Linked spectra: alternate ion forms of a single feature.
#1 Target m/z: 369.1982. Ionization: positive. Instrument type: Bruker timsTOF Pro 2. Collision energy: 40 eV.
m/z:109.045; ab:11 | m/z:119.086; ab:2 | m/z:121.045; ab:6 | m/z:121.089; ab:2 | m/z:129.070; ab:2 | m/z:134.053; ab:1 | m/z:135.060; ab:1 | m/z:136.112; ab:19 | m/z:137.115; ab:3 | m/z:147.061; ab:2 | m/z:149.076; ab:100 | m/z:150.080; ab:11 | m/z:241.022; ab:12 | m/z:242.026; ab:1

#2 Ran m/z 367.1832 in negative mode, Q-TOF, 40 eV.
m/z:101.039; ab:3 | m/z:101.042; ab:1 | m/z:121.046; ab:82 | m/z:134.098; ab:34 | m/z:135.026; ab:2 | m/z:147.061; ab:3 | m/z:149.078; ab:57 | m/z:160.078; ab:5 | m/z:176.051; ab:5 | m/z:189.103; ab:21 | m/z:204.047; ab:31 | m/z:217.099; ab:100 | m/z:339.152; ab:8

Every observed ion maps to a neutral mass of 368.1909 from 369.1982 as [M+H]+, 368.1905 from 367.1832 as [M-H]-.
Molecular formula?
C22H25FN2O2
Which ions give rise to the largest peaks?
from the [M-H]- precursor, 217.099 C12H13N2O2-, 204.047 C11H7FNO2-, 149.078 C10H10F-, 134.098 C9H12N-, 121.046 C8H6F-
Give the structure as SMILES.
Cc1cc(C)c(NC(=O)CNC(=O)C2(c3cccc(F)c3)CCC2)c(C)c1
